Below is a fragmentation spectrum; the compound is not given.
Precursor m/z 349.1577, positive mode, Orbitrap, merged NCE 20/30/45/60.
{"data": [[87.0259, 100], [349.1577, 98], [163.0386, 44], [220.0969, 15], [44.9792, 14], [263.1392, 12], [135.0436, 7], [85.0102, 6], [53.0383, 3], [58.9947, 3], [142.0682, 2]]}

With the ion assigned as [M+H]+, the free molecule has mass 349.1577 - 1.0073 = 348.1504.
Formula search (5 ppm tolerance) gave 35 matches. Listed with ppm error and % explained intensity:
C16H26F2N2S2 -0.4 ppm, 97%
C18H24N2O3S -1.0 ppm, 100%
C13H25ClN6OS +1.5 ppm, 100%
Rather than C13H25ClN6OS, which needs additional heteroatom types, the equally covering C18H24N2O3S is selected (-1.0 ppm, RDBE 8).
Explained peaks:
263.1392 C14H19N2O3+, loss of C4H6S
220.0969 C12H14NO3+, loss of C6H11NS
163.0386 C9H7O3+, loss of C9H18N2S
135.0436 C8H7O2+, loss of C10H18N2OS
87.0259 C4H7S+, loss of C14H18N2O3
85.0102 C4H5S+, loss of C14H20N2O3
44.9792 CHS+, loss of C17H24N2O3
The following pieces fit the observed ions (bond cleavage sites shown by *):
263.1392 *N1CCCN(C(=O)c2ccc(C(=O)OC)cc2)CC1
163.0386 *C(=O)c1ccc(C(=O)OC)cc1
135.0436 *c1ccc(C(=O)OC)cc1
87.0259 *C1CCSC1
Spectrum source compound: S1CCC(N2CCCN(C(=O)c3ccc(C(=O)OC)cc3)CC2)C1, C18H24N2O3S.
